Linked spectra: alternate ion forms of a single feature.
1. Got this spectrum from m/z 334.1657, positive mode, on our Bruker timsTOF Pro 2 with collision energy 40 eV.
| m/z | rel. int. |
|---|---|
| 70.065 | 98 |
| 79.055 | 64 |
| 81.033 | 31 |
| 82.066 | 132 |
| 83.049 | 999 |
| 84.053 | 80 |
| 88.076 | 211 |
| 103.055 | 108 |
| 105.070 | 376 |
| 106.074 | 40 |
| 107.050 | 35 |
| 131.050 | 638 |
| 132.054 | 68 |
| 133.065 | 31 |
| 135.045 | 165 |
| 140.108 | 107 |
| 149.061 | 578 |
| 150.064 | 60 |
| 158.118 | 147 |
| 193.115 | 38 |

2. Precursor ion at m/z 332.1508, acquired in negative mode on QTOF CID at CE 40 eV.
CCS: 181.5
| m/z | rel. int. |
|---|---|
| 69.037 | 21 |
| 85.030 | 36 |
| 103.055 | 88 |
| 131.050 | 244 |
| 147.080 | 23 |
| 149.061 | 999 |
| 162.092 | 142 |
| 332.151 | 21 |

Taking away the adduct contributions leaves 333.1584 from 334.1657 as [M+H]+; 333.1581 from 332.1508 as [M-H]-.
So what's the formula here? C18H23NO5. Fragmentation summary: from the [M-H]- precursor, 162.092 C10H12NO-; 149.061 C9H9O2-; 131.050 C9H7O-; 103.055 C8H7-; 85.030 C4H5O2-. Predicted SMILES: CC1CN(C(=O)CCc2ccc(C(=O)O)cc2)CC2(CCOC2)O1.
